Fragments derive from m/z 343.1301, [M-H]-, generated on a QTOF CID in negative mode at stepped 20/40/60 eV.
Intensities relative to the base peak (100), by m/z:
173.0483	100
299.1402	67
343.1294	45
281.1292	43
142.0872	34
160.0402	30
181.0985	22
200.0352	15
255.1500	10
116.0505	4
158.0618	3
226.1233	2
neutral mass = 344.1372
fragments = 299.1402 C17H19N2O3-, 281.1292 C17H17N2O2-, 173.0483 C10H7NO2-, 160.0402 C9H6NO2-, 142.0872 C7H12NO2-
neutral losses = CO2 (carbon dioxide) to 299.1402
formula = C18H20N2O5
rdbe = 10
smiles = Cc1ccc2c(c1)C(=O)N(CC(=O)N1CCCC(C)C1C(=O)O)C2=O
